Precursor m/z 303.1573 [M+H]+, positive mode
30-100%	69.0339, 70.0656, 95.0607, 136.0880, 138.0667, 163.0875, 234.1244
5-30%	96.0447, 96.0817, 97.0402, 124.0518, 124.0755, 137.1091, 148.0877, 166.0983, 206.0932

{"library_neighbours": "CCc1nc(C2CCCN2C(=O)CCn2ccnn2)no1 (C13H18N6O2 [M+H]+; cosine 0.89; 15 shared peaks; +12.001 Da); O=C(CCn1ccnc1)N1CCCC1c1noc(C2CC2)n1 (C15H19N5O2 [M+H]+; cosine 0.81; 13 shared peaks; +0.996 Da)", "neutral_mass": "302.1491", "candidate_formulas": "C16H21F3O2 (+2.2 ppm), C14H18N6O2 (+3.0 ppm), C14H26N2OS2 (+4.5 ppm), C19H20F2O (+6.0 ppm); 30 CHNOPSFCl formulas within 10 ppm", "formula": "C14H18N6O2", "smiles": "O=C(CCn1ccnn1)N1CCCC1c1noc(C2CC2)n1", "instrument": "Bruker timsTOF Pro 2", "collision_energy": "40 eV", "ccs": "164.9"}
